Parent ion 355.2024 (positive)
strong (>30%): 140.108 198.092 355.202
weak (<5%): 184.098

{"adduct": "[M+H]+", "formula": "C21H26N2O3", "fragments": "198.092 C13H12NO+, 140.108 C8H14NO+", "smiles": "O=C(O)CCC1CCCN(C(=O)c2cccn2CCc2ccccc2)C1", "instrument": "Bruker timsTOF Pro 2", "collision_energy": "20 eV", "ccs": "180.7"}
